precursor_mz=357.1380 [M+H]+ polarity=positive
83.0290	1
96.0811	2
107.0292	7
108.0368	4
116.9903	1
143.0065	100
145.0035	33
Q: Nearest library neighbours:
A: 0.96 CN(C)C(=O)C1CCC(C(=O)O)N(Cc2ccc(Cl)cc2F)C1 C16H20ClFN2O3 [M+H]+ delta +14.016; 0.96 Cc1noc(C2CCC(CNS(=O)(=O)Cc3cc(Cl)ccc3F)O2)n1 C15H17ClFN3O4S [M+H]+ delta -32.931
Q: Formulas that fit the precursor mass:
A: C17H22ClFN2O3 (+1.2 ppm), C15H27ClFO4P (-3.4 ppm), C12H22ClF5N2O2 (+4.8 ppm); 79 CHNOPSFCl formulas within 10 ppm
Q: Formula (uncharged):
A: C17H22ClFN2O3
Q: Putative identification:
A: 2-(N-{1-[(2-chloro-4-fluorophenyl)methyl]azepan-4-yl}acetamido)acetic acid
Q: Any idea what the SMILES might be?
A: CC(=O)N(CC(=O)O)C1CCCN(Cc2ccc(F)cc2Cl)CC1
Q: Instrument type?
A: Bruker timsTOF Pro 2
Q: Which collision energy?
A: 60 eV
Q: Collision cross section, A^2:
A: 177.8
